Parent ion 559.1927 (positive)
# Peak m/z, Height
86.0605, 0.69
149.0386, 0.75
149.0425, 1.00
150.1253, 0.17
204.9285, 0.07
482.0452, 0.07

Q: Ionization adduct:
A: [2M+H]+
Q: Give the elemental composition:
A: C14H17NO3S
Q: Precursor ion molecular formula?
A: C28H35N2O6S2+
Q: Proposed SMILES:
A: C(=O)(O)C(C)CNC(=O)C1SCCc2ccccc21
Q: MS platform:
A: Bruker timsTOF Pro 2
Q: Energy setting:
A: 60 eV
Q: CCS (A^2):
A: 222.1
